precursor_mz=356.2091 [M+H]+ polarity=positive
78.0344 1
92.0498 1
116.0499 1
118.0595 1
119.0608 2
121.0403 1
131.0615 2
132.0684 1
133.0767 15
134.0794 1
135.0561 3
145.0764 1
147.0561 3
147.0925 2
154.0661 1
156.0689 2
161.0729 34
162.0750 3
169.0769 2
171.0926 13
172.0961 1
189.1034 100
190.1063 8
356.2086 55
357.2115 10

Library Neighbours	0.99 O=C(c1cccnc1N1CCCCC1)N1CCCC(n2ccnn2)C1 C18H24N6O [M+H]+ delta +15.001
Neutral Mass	355.2008
Candidate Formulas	C19H25N5O2 (+2.8 ppm), C13H27F2N5O4 (-3.6 ppm), C11H29N7O4S (+4.6 ppm), C24H25N3 (-8.5 ppm), C17H24F3N5 (+9.7 ppm); 33 CHNOPSFCl formulas within 10 ppm
Formula	C19H25N5O2
Smiles	Cc1cnn(C2C(O)CC2NC(=O)c2cccnc2N2CCCCC2)c1
Instrument	Bruker timsTOF Pro 2
Collision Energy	stepped 20/40/60 eV
